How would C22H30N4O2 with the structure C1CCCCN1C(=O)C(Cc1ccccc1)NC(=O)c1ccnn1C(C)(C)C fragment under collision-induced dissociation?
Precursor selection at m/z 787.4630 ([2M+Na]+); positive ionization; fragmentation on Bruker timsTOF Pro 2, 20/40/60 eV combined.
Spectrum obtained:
405.2263 : 1000 <C22H30N4NaO2+>
349.1641 : 183 <C18H22N4NaO2+>
236.0801 : 26 <C12H11N3NaO+>
264.0760 : 25 <C15H10N3O2+>
